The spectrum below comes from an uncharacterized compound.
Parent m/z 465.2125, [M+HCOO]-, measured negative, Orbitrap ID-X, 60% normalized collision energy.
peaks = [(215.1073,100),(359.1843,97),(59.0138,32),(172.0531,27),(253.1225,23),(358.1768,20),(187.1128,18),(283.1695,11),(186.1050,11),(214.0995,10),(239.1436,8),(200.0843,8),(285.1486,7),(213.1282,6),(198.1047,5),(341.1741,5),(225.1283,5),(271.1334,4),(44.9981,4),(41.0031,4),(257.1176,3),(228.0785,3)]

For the [M+HCOO]- case the neutral comes to 465.2125 - 44.9982 = 420.2143 Da.
The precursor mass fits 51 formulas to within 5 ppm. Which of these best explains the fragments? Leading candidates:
C17H25FN10O2 -0.7 ppm, 100%
C23H32O7 -1.2 ppm, 100%
C20H24N10O +2.0 ppm, 100%
Rather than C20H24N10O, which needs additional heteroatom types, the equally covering C23H32O7 is selected (-1.2 ppm, RDBE 8).
Working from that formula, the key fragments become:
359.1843 C21H27O5-, loss of C3H6O4
358.1768 C21H26O5-, loss of C3H7O4
253.1225 C17H17O2-, loss of C7H16O7
215.1073 C14H15O2-, loss of C10H18O7
187.1128 C13H15O-, loss of C11H18O8
172.0531 C11H8O2-, loss of C13H25O7
59.0138 C2H3O2-, loss of C22H30O7; acetate or sugar cross-ring ion
Note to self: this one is c1(C(C)C)cc2c(cc1O)C1(C)C(O)CCC(C)(C(=O)OC)C1C(OC(C)=O)C2O, C23H32O7.
Chemical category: Lipids and lipid-like molecules > Prenol lipids > Diterpenoids
